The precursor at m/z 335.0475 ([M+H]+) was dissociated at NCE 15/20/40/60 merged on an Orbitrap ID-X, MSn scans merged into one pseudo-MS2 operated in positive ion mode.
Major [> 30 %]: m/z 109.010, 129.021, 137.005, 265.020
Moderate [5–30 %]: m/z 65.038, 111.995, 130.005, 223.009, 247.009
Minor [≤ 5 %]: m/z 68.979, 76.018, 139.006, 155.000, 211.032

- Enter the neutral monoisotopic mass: 334.0404
- Ion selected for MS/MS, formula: C13H12ClN6OS+
- For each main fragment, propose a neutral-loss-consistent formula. 265.020 C12H10ClN2OS+, 137.005 C7H5OS+, 109.010 C6H5S+
- Which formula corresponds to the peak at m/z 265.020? C12H10ClN2OS+
- Name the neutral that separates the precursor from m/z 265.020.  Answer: CH2N4
- Which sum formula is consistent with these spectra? C13H11ClN6OS
- Rings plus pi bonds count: 11
- What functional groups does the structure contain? amide; pyridine; thiophene; aryl chloride
- Proposed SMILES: O=C(CC(c1ccsc1)n1cnnn1)Nc1ccc(Cl)cn1
